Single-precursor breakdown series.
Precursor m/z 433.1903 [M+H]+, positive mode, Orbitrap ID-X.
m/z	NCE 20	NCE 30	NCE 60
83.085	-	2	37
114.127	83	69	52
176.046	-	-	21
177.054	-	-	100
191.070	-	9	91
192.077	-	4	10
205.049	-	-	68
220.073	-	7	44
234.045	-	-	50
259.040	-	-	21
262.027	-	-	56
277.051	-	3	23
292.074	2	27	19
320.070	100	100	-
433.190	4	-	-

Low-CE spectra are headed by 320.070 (C14H14N3O4S+); high-CE spectra are headed by 177.054 (C10H9O3+).
FRAGMENTS	320.070 C14H14N3O4S+; 292.074 C13H14N3O3S+; 191.070 C11H11O3+; 177.054 C10H9O3+; 114.127 C7H16N+; 83.085 C6H11+
FORMULA	C21H28N4O4S
SMILES	C1CCCC(N(C)C(c2ccc(OC)c(OC)c2OC)c2sc3ncnn3c2O)C1
